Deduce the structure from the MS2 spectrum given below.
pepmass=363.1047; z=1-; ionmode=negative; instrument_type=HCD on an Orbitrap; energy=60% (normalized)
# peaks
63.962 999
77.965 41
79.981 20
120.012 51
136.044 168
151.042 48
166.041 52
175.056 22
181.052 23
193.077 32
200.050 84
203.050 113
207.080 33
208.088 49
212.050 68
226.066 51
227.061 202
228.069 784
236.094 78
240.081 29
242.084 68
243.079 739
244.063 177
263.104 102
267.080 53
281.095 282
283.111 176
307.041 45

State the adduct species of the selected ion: [M-H]-. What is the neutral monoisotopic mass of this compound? 364.1118. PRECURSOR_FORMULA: C15H16FN6O2S-. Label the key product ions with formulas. 228.069 C11H7FN5-; 136.044 C4H10NO2S-; 63.962 O2S-. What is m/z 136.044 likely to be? C4H10NO2S-. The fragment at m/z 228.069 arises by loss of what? C4H9NO2S. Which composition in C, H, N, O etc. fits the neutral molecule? C15H17FN6O2S. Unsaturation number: 10. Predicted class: Bipyridines and oligopyridines. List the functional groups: aniline nitrogen; sulfonamide; pyridine; aryl fluoride. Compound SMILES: CC(C)(C)NS(=O)(=O)c1cncc(-c2cc(F)c3nc(N)nn3c2)c1.
